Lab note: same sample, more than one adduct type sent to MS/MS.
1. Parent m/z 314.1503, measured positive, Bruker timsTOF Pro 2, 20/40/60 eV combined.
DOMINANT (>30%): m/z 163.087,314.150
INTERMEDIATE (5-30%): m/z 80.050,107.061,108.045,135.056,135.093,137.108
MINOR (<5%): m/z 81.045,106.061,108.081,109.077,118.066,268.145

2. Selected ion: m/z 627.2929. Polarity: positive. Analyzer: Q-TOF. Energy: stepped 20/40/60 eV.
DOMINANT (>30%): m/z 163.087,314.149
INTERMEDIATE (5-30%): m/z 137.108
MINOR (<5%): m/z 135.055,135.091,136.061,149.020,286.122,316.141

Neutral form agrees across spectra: 313.1430 from 314.1503 as [M+H]+; 313.1428 from 627.2929 as [2M+H]+.
- Which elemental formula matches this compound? C17H19N3O3
- Product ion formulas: from the [M+H]+ precursor, 163.087 C9H11N2O+, 135.093 C8H11N2+, 135.056 C7H7N2O+, 107.061 C6H7N2+, 80.050 C5H6N+
- What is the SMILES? CCn1cc(C(=O)Nc2ccc(CC(=O)O)cc2)c(C2CC2)n1
